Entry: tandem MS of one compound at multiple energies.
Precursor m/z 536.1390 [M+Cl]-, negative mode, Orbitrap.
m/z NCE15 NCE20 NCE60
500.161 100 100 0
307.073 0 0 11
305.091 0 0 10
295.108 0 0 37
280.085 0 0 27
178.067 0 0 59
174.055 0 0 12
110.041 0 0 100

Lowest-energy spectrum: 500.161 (C28H23FN3O5-) on top. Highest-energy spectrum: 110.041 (C6H5FN-) on top.
1. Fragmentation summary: 500.161 C28H23FN3O5-, 307.073 C17H11N2O4-, 295.108 C17H15N2O3-, 178.067 C10H9FNO-, 110.041 C6H5FN-
2. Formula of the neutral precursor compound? C28H24FN3O5
3. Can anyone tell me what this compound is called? Cabozantinib
4. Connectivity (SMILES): COc1cc2nccc(Oc3ccc(NC(=O)C4(C(=O)Nc5ccc(F)cc5)CC4)cc3)c2cc1OC
